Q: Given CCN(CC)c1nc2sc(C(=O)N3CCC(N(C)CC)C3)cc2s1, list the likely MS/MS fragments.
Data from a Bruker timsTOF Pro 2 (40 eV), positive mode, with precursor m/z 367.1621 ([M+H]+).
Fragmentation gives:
239.031 / 100 <C10H11N2OS2+>
211.037 / 23 <C9H11N2S2+>
241.027 / 10
211.000 / 3 <C8H7N2OS2+>
116.053 / 3
127.087 / 3 <C6H11N2O+>
183.005 / 3 <C7H7N2S2+>
213.033 / 3
Collision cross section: 193.1
